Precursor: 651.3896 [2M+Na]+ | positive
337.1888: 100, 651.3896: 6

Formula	C19H26N2O2
Instrument	Bruker timsTOF Pro 2
Collision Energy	20 eV
Ccs	259.6
